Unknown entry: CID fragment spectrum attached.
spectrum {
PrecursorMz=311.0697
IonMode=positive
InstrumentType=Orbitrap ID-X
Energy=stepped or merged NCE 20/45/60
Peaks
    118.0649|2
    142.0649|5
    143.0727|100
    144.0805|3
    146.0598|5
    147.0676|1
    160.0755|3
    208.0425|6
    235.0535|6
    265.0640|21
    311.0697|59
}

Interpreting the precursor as [M+H]+ gives M = 311.0697 - 1.0073, i.e. 310.0624 Da.
Exam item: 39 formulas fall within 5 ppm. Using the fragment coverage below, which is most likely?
C13H14N2O5S +0.3 ppm, 100%
C11H8F2N6O3 -0.6 ppm, 100%
C12H12FN4O3P -2.2 ppm, 100%
Both C13H14N2O5S and C11H8F2N6O3 annotate the same product ions, yet the formula is C13H14N2O5S (+0.3 ppm, RDBE 8).
Product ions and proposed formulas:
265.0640 C12H13N2O3S+, loss of formic acid (or H2O + CO) (CH2O2)
235.0535 C11H11N2O2S+, loss of C2H4O3
208.0425 C10H10NO2S+, loss of C3H5NO3
143.0727 C10H9N+, loss of C3H6NO5S
142.0649 C10H8N+, loss of C3H7NO5S
Fragment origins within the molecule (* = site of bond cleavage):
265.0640 *C(O)CNS(=O)(=O)c1ccc(C)c2ncccc12
235.0535 *CNS(=O)(=O)c1ccc(C)c2ncccc12
208.0425 *S(=O)(=O)c1ccc(C)c2ncccc12
143.0727 *c1ccc(C)c2ncccc12
Identified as (2S)-2-hydroxy-3-(8-methylquinoline-5-sulfonamido)propanoic acid (C13H14N2O5S); SMILES: Cc1ccc(S(=O)(=O)NCC(O)C(=O)O)c2cccnc12
